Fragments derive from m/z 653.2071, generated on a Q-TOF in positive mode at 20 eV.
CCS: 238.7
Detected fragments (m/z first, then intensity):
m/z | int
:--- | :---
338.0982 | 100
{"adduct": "[2M+Na]+", "formula": "C15H16F3NO3"}
